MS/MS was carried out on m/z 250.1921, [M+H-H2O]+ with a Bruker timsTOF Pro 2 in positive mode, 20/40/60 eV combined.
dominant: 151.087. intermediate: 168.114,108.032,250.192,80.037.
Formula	C14H25N3O2
Smiles	CCCC(C)(O)CNC(=O)c1cc(CC(C)C)n[nH]1
